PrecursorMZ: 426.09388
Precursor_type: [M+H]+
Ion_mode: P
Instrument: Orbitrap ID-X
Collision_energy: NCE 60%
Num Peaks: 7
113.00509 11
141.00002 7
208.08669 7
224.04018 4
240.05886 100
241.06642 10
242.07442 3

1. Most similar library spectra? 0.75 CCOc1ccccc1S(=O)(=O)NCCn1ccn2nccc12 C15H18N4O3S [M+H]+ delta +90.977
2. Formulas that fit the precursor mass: C21H19N3O3S2 (-0.4 ppm), C17H16FN3O9 (-1.1 ppm), C21H17ClFN5S (-2.6 ppm), C21H22ClF2NS2 (+3.7 ppm); 120 CHNOPSFCl formulas within 5 ppm
3. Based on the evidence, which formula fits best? C21H19N3O3S2
4. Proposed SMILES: O=S(=O)(Nc1cccc(-c2nc3cccnc3s2)c1C)c1ccccc1OCC
